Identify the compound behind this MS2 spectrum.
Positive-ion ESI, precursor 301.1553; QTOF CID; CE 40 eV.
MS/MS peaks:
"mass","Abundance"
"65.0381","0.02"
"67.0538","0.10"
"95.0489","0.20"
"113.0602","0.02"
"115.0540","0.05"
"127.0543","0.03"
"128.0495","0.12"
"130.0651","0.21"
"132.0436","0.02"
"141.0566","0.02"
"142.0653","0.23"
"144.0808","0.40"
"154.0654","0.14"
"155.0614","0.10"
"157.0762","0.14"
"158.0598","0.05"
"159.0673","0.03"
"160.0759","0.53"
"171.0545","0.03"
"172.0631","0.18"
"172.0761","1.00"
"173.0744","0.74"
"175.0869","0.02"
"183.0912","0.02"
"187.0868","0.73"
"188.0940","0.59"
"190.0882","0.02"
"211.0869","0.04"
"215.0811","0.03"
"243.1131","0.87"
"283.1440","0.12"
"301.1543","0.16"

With [M+H]+ as the ion type, we get M = 301.1553 - 1.0073 = 300.1480.
Accurate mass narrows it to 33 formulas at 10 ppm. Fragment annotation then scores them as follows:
C8H22FN6O3P +1.7 ppm, 83%
C17H20N2O3 +2.1 ppm, 87%
C10H17FN8O2 +7.2 ppm, 80%
Formula C17H20N2O3 matches the most product ion signal (+2.1 ppm, 9 rings plus double bonds).
Fragment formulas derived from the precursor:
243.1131 C14H15N2O2+, loss of C3H6O
188.0940 C11H12N2O+, loss of C6H9O2
187.0868 C11H11N2O+, loss of C6H10O2
172.0761 C11H10NO+, loss of C6H11NO2
160.0759 C10H10NO+, loss of C7H11NO2
144.0808 C10H10N+, loss of C7H11NO3
142.0653 C10H8N+, loss of C7H13NO3
130.0651 C9H8N+, loss of C8H13NO3
95.0489 C6H7O+, loss of C11H14N2O2
Formula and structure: C17H20N2O3; c1ccc2c(CNC(=O)C3CC(C)(O)C3)cc(OC)nc2c1
